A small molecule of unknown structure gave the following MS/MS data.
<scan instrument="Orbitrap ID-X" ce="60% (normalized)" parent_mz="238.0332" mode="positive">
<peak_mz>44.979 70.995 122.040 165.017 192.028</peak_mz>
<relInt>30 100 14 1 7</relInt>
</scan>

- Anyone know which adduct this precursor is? [M+H]+
- State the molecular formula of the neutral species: C11H8FNO2S
- What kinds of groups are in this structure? carboxylic acid, benzene ring, thiazole, aryl fluoride
- Best-matching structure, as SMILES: O=C(O)Cc1csc(-c2ccccc2F)n1
